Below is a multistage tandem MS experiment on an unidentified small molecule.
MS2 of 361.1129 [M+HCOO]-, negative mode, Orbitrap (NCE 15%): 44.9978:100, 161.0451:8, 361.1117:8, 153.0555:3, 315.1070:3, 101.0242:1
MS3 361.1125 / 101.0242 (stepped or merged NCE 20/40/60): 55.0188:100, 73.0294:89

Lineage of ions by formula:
C15H21O10-, minus C11H16O7 gives C4H5O3-
{"formula": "C14H20O8", "smiles": "OC1C(CO)OC(Oc2ccc(OC)c(OC)c2)C(O)C1O", "name": "3,4-Dimethoxyphenyl beta-D-glucoside"}
